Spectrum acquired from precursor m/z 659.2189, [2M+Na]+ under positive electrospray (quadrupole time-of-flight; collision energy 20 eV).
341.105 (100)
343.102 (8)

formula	C15H18N4O2S
